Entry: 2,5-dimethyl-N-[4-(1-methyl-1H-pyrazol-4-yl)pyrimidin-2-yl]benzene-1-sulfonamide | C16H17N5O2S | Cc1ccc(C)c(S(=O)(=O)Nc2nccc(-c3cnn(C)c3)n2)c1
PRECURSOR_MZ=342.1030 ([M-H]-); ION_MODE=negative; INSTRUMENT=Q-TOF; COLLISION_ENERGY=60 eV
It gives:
BEGIN PEAKS
mz:89.014 int:62
mz:90.008 int:26 <C4N3->
mz:92.025 int:99 <C4H2N3->
mz:106.040 int:86
mz:120.056 int:11
mz:121.066 int:11
mz:130.041 int:50 <C7H4N3->
mz:131.036 int:65
mz:132.044 int:37
mz:145.053 int:15 <C7H5N4->
mz:145.077 int:13
mz:147.067 int:12 <C7H7N4->
mz:158.048 int:14 <C7H4N5->
mz:172.063 int:100 <C8H6N5->
mz:209.040 int:60
mz:221.085 int:18
END PEAKS
CCS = 270.1
